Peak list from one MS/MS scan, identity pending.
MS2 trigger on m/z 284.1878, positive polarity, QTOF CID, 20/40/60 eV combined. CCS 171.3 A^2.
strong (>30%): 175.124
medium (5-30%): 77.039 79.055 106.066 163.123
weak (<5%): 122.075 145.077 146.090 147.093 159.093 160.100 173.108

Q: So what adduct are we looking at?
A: [M+H]+
Q: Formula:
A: C16H21N5
Q: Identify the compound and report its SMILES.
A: Cc1ccnc(NCc2ccc(C)nc2N2CCCC2)n1
